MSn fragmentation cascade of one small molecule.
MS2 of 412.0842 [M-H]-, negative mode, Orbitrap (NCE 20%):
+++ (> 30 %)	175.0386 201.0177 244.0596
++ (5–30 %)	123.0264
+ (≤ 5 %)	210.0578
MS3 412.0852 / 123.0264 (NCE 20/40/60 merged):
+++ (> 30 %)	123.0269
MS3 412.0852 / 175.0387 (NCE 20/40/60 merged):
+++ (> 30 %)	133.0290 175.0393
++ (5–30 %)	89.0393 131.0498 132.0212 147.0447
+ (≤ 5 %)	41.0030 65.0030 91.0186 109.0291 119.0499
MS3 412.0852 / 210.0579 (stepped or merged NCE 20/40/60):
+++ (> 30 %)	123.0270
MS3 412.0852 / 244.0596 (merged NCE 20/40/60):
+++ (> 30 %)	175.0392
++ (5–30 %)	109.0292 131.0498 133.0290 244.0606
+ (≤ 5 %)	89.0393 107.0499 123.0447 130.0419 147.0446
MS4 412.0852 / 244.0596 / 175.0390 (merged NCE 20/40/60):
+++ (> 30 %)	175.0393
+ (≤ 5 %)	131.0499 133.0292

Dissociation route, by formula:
C21H18NO6S-, minus C14H11NO6 gives C7H7S-
C21H18NO6S-, minus C11H6O4 gives C10H12NO2S-
C21H18NO6S-, minus C8H8O2S gives C13H10NO4-, minus C3H3NO gives C10H7O3-
1. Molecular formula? C21H19NO6S
2. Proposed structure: c1ccccc1CSCC(NC(=O)Cc1cc(=O)oc2cc(O)ccc12)C(=O)O
3. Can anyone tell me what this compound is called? EiM07-29661
